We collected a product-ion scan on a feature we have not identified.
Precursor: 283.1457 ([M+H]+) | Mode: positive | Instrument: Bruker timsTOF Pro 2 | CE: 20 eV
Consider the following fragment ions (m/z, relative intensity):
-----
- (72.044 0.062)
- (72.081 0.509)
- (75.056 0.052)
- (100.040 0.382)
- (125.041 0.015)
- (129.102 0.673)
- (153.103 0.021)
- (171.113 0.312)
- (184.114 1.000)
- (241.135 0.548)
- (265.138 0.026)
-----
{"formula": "C14H19FN2O3", "smiles": "CCC(CNC(=O)CNC(C)=O)Oc1cccc(F)c1"}
